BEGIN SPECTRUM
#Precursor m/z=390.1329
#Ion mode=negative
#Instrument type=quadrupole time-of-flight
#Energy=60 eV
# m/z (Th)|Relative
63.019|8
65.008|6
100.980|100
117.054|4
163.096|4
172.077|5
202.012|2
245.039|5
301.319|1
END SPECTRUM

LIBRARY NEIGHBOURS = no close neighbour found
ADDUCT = [M-H]-
FORMULA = C18H22ClN5O3
FRAGMENTS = 100.980 C4H2ClO-
GROUPS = amide; piperidine; morpholine; furan; pyrimidine; aryl chloride
SMILES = O=C(NC1CCCN(c2cc(N3CCOCC3)ncn2)C1)c1ccoc1Cl
